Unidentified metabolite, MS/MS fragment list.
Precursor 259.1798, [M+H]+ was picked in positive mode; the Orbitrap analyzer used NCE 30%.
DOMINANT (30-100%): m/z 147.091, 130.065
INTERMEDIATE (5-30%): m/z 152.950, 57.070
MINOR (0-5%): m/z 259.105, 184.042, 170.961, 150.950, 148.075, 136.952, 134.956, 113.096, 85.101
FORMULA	C16H22N2O
SMILES	Cc1[nH]c2ccccc2c1NC(=O)CCC(C)(C)C
